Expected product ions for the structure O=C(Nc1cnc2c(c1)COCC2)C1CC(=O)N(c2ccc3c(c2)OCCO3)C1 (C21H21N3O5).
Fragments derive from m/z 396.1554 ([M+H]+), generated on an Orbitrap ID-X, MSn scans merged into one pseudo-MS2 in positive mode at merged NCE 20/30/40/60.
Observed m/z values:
Intense	164.071 [C9H10NO2+]	175.087 [C10H11N2O+]	205.097 [C11H13N2O2+]	233.092 [C12H13N2O3+]
Moderate	93.057 [C6H7N+]	121.076 [C7H9N2+]	122.060 [C7H8NO+]	136.052 [C8H8O2+]	151.087 [C8H11N2O+]	203.082 [C11H11N2O2+]	245.092 [C13H13N2O3+]	396.155 [C21H22N3O5+]
Faint	55.018 [C3H3O+]	79.018 [C5H3O+]	80.049 [C5H6N+]	94.065 [C6H8N+]	108.044 [C6H6NO+]	147.092 [C9H11N2+]	152.071 [C8H10NO2+]	215.082 [C12H11N2O2+]
